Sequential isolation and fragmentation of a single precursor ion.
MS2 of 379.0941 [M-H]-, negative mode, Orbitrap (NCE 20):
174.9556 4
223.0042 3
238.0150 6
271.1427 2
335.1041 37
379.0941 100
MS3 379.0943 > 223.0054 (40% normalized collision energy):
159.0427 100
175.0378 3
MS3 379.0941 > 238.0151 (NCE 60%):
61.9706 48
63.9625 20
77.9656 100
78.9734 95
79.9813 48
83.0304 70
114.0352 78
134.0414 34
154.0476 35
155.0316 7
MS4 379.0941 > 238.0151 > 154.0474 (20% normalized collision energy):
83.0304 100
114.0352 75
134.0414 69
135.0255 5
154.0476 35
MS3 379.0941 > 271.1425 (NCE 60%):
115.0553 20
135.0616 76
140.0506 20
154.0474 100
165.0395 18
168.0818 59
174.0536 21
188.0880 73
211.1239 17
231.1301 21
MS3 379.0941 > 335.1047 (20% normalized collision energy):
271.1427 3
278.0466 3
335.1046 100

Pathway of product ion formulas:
C15H18F3N2O4S- -(C7H12N2O2)-> C8H6F3O2S-
C15H18F3N2O4S- -(C7H11NO2)-> C8H7F3NO2S-
C15H18F3N2O4S- -(CO2)-> C14H18F3N2O2S-
formula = C15H19F3N2O4S
smiles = Cc1cc(C(F)(F)F)ccc1S(=O)(=O)NC1CCN(CC(=O)O)CC1
